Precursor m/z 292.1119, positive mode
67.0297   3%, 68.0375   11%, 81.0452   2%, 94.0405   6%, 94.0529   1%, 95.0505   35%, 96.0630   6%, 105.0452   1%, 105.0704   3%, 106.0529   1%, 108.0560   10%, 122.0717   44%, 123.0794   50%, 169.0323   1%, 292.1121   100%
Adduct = [M+H]+
Candidate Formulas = C22H13N (-0.6 ppm), C14H17N3O2S (+1.6 ppm), C19H14FNO (-4.5 ppm), C6H13F4N7O2 (-7.1 ppm); 36 CHNOPSFCl formulas within 10 ppm
Formula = C14H17N3O2S
Smiles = Cc1ccc(S(=O)(=O)N2CCCn3nccc32)c(C)c1
Instrument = Bruker timsTOF Pro 2
Collision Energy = stepped 20/40/60 eV
Ccs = 165.4
